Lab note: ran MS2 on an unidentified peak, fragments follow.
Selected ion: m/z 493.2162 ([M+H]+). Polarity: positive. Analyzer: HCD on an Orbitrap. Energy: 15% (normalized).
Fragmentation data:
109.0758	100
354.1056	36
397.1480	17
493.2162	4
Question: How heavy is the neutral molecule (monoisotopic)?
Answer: 492.2097
Question: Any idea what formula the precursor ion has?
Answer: C23H28F3N6O3+
Question: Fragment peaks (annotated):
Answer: 397.1480 C18H20F3N4O3+, 354.1056 C16H15F3N3O3+, 109.0758 C6H9N2+
Question: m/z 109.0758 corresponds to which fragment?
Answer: C6H9N2+
Question: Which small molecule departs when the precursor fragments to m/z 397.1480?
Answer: C5H8N2
Question: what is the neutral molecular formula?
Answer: C23H27F3N6O3
Question: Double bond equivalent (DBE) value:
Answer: 12
Question: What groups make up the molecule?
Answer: amide, methoxy, benzene ring, pyrazole, trifluoromethyl
Question: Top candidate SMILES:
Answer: COc1ccc(C2CC(C(F)(F)F)n3ncc(C(=O)N(C)Cc4cnn(C)c4C)c3N2)cc1OC
